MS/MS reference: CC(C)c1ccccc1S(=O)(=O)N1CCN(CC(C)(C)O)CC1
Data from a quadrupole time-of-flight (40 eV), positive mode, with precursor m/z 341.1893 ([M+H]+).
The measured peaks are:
MZ = 323.179, 140.131, 139.123, 112.112, 99.092, 98.097, 97.076, 71.073
norm. int. = 24, 53, 24, 21, 100, 82, 34, 29
ion = C17H27N2O2S+, C8H16N2+, C8H15N2+, C7H14N+, C5H11N2+, C6H12N+, C5H9N2+, C4H9N+
